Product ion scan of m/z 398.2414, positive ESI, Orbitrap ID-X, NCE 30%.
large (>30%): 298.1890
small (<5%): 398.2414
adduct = [M+Na]+
neutral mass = 375.2522
formula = C21H33N3O3
fragments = 298.1890 C16H25N3NaO+
neutral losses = C5H8O2 (a Boc group, as isobutene + CO2) to 298.1890
smiles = CN(C)N(C)C(=O)C1(Cc2ccccc2)CCCN(C(=O)OC(C)(C)C)C1
